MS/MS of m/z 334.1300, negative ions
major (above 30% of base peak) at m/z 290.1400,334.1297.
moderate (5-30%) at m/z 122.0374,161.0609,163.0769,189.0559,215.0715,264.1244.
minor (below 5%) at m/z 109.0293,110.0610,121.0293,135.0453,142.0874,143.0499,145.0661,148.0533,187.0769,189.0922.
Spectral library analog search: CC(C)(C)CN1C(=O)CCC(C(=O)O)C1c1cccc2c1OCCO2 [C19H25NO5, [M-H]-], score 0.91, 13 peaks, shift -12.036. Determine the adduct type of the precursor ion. [M-H]-. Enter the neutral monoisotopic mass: 335.1369. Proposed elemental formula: C17H21NO6. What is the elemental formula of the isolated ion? C17H20NO6-. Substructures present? carboxylic acid, lactam, methoxy, benzene ring. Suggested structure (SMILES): COCCN1C(=O)CCC(C(=O)O)C1c1cccc2c1OCCO2. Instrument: Bruker timsTOF Pro 2. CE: stepped 20/40/60 eV. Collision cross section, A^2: 181.7.
